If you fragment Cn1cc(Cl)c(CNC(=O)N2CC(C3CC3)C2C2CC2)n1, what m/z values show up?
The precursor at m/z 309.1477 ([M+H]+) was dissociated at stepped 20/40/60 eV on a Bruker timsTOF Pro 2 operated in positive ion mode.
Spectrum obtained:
129.022   100 <C5H6ClN2+>
172.028   28 <C6H7ClN3O+>
146.048   6 <C5H9ClN3+>
138.128   6 <C9H16N+>
79.055   5 <C6H7+>
93.071   5 <C7H9+>
201.054   5 <C7H10ClN4O+>
77.039   5 <C6H5+>
